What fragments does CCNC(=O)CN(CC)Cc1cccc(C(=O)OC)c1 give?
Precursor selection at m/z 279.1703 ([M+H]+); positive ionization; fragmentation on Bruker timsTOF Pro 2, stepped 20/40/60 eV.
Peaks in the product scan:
big peaks, above 30% of base peak	206.1182 [C12H16NO2+] 149.0602 [C9H9O2+] 119.0494 [C8H7O+] 91.0544 [C7H7+]
mid-size peaks, 5-30%	279.1708 [C15H23N2O3+] 90.0466 [C7H6+]
small peaks, below 5%	129.1024 [C6H13N2O+] 118.0411 [C8H6O+] 106.0414 [C7H6O+] 105.0336 [C7H5O+] 89.0388 [C7H5+] 78.0468 [C6H6+] 77.0388 [C6H5+] 65.0389
CCS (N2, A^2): 168.0
